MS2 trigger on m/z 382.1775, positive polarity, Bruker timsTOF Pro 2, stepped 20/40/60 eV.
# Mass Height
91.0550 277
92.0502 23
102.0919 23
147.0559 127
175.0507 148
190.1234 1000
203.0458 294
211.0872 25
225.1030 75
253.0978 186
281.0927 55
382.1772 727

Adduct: [M+H]+
Neutral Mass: 381.1689
Formula: C21H23N3O4
Rdbe: 12
Smiles: c1ccccc1C(C(=O)Nc1cccc2c1OCC(=O)N2)N1CCC(O)CC1
